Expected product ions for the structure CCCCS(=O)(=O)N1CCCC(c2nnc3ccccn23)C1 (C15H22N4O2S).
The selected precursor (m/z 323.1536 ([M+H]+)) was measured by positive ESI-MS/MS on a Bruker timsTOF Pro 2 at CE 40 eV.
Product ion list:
strong (>30%): 120.0559 146.0715 172.0872 173.0934 174.1027 203.1294 323.1542
medium (5-30%): 83.0735 93.0455 94.0528 133.0642 134.0713 158.0717 159.0767 160.0874 170.0719 186.1029 201.1138
weak (<5%): 82.0656 132.0563
